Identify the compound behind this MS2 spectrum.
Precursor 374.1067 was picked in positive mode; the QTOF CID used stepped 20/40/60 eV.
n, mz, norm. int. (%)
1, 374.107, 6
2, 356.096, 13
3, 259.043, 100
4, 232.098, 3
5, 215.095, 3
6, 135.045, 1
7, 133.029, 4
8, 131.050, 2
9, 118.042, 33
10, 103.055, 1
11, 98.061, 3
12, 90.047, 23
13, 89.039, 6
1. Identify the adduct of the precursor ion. [M+H]+
2. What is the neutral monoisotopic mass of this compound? 373.0984
3. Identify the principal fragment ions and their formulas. 259.043 C14H11O3S+; 118.042 C8H6O+; 90.047 C7H6+
4. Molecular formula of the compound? C19H19NO5S
5. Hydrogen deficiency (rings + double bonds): 11
6. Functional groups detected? carboxylic acid, amide, benzene ring
7. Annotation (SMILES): O=C(NC1CC(C(=O)O)C1)c1cccc(CS(=O)(=O)c2ccccc2)c1
